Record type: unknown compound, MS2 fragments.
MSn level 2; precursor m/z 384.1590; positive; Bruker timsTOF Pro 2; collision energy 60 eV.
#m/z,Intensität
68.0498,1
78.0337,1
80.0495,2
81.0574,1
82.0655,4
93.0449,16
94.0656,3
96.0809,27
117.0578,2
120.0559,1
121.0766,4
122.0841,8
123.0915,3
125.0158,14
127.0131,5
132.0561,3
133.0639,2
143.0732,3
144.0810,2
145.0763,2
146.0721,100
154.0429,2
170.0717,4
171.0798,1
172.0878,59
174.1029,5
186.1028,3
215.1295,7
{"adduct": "[M+H]+", "formula": "C20H22ClN5O", "smiles": "O=C(CN1CCCC(c2nnc3ccccn23)C1)NCc1cccc(Cl)c1"}
